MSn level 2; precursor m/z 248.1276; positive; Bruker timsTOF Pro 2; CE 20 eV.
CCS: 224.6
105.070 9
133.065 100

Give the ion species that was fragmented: [M+H]+
What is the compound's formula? C14H17NO3
Product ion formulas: 133.065 C9H9O+, 105.070 C8H9+
Molecular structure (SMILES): C=CCN(CC(=O)O)C(=O)c1cc(C)cc(C)c1
Q: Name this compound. 2-[1-(3,5-dimethylphenyl)-N-(prop-2-en-1-yl)formamido]acetic acid
